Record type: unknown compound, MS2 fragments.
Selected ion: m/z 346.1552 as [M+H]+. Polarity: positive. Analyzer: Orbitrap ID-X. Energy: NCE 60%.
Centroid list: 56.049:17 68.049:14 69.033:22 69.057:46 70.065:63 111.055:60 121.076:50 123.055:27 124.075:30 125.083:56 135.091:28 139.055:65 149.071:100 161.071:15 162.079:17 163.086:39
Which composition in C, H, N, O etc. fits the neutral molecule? C18H20FN3O3. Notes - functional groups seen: amide, benzene ring, aryl fluoride. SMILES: Cc1ccc(=O)n(CC2CN(C(=O)C(C)Oc3ccccc3F)C2)n1.
